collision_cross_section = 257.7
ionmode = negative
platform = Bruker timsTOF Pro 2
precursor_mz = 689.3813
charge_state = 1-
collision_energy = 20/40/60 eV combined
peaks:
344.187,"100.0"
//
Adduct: [2M-H]-
Formula: C20H27NO4
Fragments: 344.187 C20H26NO4-
